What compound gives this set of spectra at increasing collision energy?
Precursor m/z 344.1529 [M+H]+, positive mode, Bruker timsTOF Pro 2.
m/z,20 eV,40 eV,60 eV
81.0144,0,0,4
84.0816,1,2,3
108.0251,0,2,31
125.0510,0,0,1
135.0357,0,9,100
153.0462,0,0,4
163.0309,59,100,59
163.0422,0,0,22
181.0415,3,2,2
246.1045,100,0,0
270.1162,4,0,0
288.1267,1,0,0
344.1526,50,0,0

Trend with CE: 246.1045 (C13H13FN3O+) dominant early, 135.0357 (C7H4FN2+) dominant late.
{"fragments": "246.1045 C13H13FN3O+; 163.0309 C8H4FN2O+; 135.0357 C7H4FN2+", "formula": "C17H18FN5O2", "smiles": "c1(C(=O)N2CCCCC2c2noc(CC)n2)cc(F)cc2[nH]cnc12"}
